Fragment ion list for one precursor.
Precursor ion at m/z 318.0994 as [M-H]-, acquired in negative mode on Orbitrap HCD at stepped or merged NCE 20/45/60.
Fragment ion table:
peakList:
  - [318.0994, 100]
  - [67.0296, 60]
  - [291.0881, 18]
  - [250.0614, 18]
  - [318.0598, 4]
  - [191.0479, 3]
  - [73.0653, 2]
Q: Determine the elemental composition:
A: C17H13N5O2
Q: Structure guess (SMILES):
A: COC(=O)c1cc2c([nH]c3ccccc32)c(-c2ccnc(N)n2)n1
